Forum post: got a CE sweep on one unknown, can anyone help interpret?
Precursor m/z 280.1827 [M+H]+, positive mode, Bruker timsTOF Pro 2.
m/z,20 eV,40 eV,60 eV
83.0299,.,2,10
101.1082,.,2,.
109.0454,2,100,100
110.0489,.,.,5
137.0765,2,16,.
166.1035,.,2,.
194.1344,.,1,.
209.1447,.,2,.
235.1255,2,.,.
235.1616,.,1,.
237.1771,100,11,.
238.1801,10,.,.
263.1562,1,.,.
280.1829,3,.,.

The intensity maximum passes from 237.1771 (C14H22FN2+) at low energy to 109.0454 (C7H6F+) at high energy.
Question: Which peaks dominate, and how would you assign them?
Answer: 237.1771 C14H22FN2+; 137.0765 C9H10F+; 109.0454 C7H6F+
Question: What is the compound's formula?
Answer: C15H22FN3O
Question: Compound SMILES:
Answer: CC(CN1CCCN(C(N)=O)CC1)c1ccc(F)cc1
